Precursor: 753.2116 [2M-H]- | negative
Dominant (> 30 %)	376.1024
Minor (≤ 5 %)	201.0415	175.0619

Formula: C17H14F3N5O2
Precursor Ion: C34H27F6N10O4-
Fragments: 376.1024 C17H13F3N5O2-; 201.0415 C9H5N4O2-; 175.0619 C8H7N4O-
Smiles: Cc1ccc(NC(=O)c2cnn(-c3ccc(=O)[nH]n3)c2C)cc1C(F)(F)F
Instrument: Bruker timsTOF Pro 2
Collision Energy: 40 eV
Ccs: 260.7
